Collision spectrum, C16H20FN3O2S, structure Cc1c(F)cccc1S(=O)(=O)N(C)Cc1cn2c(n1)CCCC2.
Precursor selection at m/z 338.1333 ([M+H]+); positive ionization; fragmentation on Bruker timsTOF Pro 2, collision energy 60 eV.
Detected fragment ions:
S, >30%:
135.0921 [C8H11N2+]
M, 5-30%:
120.0687 [C7H8N2+]	118.0653 [C8H8N+]	108.0812	107.0607 [C6H7N2+]	94.0530 [C5H6N2+]
W, <5%:
133.0762 [C8H9N2+]	119.0623	94.0649	93.0576 [C6H7N+]	91.0544 [C7H7+]	80.0495
